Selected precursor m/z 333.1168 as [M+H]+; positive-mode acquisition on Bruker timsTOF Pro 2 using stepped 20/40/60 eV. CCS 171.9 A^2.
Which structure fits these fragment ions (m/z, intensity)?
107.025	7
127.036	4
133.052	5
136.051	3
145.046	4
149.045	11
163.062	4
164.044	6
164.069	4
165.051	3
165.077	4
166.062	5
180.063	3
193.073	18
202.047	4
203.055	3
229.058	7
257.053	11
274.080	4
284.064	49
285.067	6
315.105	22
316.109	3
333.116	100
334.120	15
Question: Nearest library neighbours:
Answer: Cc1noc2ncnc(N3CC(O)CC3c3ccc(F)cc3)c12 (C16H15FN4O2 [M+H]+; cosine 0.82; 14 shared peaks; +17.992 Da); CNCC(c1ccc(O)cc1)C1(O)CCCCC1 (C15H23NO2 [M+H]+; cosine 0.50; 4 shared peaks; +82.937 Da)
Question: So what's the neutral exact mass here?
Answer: 332.1085
Question: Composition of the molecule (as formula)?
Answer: C16H14F2N4O2
Question: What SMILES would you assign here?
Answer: Cc1noc2ncnc(N3CC(O)CC3c3cc(F)ccc3F)c12
Question: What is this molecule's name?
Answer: 5-(2,5-difluorophenyl)-1-{3-methyl-[1,2]oxazolo[5,4-d]pyrimidin-4-yl}pyrrolidin-3-ol
